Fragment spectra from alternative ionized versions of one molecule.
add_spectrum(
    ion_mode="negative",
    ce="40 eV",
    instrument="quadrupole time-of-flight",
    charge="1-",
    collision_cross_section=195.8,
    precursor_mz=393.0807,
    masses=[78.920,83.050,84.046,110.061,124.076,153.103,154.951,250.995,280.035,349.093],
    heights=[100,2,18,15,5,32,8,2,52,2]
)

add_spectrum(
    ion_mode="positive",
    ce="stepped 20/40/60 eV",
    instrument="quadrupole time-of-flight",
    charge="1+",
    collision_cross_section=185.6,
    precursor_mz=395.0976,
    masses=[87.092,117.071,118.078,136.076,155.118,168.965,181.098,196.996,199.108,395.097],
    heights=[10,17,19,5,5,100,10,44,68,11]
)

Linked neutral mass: 394.0880 from 393.0807 as [M-H]-; 394.0903 from 395.0976 as [M+H]+
{"formula": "C18H23BrN2O3", "fragments": "from the [M+H]+ precursor, 199.108 C9H15N2O3+; 196.996 C9H10Br+; 168.965 C7H6Br+; 118.078 C9H10+; 117.071 C9H9+", "smiles": "C(CC)(c1ccc(Br)cc1)N1CCN(C(=O)C2(C(=O)O)CC2)CC1", "name": "1-{4-[1-(4-bromophenyl)propyl]piperazine-1-carbonyl}cyclopropane-1-carboxylic acid"}
